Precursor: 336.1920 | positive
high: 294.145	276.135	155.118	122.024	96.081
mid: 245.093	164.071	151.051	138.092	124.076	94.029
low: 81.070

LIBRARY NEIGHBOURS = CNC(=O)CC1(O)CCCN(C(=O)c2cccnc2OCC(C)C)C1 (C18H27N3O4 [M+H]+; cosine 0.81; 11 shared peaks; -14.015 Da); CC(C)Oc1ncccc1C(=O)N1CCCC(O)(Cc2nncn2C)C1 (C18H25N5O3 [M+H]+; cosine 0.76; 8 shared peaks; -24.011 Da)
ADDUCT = [M+H]+
CANDIDATE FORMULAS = C17H25N3O4 (+0.6 ppm), C15H27F2N3OS (+1.3 ppm), C15H30NO5P (-4.3 ppm), C16H30ClNO4 (-4.8 ppm); 26 CHNOPSFCl formulas within 10 ppm
FORMULA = C17H25N3O4
SMILES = c1ccc(C(=O)N2CCCC(O)(CC(=O)NC)C2)c(OC(C)C)n1
INSTRUMENT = Bruker timsTOF Pro 2
COLLISION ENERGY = 20/40/60 eV combined
CCS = 176.0
